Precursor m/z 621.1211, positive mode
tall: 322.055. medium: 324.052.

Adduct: [2M+Na]+
Neutral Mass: 299.0650
Formula: C13H17NO3S2
Fragments: 322.055 C13H17NNaO3S2+
Instrument: Bruker timsTOF Pro 2
Collision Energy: 20/40/60 eV combined
Ccs: 232.2
